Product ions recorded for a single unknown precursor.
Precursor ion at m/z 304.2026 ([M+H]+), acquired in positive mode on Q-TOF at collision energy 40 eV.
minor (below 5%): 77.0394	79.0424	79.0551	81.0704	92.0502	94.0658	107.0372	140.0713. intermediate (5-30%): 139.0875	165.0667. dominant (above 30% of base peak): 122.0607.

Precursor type [M+H]+; M(neutral) = 304.2026 - 1.0073 = 303.1953 Da.
Formula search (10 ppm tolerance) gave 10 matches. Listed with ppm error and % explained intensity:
C10H25N9S -0.1 ppm, 12%
C14H26FN3O3 -1.6 ppm, 17%
C17H25N3O2 +2.1 ppm, 100%
C10H22FN9O +7.2 ppm, 92%
C14H29N3O2S -9.0 ppm, 17%
Result: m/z 165.0667 explained (C8H9N2O2+, C17H25N3O2); not explained (C10H22FN9O).
C17H25N3O2 accounts for the largest share of fragment intensity and is selected (+2.1 ppm, RDBE 7).
Consistent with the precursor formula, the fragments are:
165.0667 C8H9N2O2+, loss of C9H17N
139.0875 C7H11N2O+, loss of C10H15NO
122.0607 C7H8NO+, loss of C10H18N2O
94.0658 C6H8N+, loss of C11H18N2O2
79.0551 C6H7+, loss of C11H19N3O2
77.0394 C6H5+, loss of C11H21N3O2
Substructures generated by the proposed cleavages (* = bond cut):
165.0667 *C(=O)NCc1cccc(OC)n1
139.0875 *NCc1cccc(OC)n1
122.0607 *Cc1cccc(OC)n1
94.0658 *Cc1cccc(*)n1
Result: 3-[(1R,2S)-2-cyclohexylcyclopropyl]-1-[(6-methoxypyridin-2-yl)methyl]urea | C17H25N3O2 | COc1cccc(CNC(=O)NC2CC2C2CCCCC2)n1
